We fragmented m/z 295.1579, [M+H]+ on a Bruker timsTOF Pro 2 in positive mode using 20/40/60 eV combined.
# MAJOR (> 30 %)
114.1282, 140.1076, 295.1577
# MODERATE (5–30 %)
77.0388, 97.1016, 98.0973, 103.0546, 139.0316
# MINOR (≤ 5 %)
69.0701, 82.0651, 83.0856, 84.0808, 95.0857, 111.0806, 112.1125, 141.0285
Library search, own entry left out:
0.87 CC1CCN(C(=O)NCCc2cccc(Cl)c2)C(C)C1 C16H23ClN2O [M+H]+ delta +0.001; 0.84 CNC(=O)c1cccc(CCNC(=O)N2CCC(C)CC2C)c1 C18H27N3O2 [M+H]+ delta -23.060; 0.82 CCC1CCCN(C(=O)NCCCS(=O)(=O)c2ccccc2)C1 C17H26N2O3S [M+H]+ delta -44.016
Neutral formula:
C16H23ClN2O
Which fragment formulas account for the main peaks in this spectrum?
140.1076 C8H14NO+, 114.1282 C7H16N+, 103.0546 C8H7+, 98.0973 C6H12N+, 97.1016 C7H13+
Anyone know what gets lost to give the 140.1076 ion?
C8H10ClN
List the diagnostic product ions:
84.0808 = tetrahydropyridinium (piperidine type), 77.0388 = phenyl
Substructures:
urea; benzene ring; piperidine; aryl chloride
What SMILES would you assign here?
CC1CCN(C(=O)NCCc2cccc(Cl)c2)CC1C
